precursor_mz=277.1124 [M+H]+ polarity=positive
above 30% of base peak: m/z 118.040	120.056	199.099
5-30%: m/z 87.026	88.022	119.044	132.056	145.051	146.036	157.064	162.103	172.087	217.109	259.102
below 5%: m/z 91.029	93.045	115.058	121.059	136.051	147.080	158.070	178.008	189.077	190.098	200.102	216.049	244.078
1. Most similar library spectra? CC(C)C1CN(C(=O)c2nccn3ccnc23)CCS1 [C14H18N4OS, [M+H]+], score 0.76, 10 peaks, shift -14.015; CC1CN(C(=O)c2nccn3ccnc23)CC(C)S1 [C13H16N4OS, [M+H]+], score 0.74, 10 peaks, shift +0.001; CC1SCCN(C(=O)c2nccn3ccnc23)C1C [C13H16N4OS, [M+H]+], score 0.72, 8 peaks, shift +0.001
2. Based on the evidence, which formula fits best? C13H16N4OS
3. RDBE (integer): 8
4. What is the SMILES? CC1(C)CN(C(=O)c2nccn3ccnc23)CCS1
5. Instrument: Bruker timsTOF Pro 2
6. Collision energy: 40 eV
7. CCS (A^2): 163.2
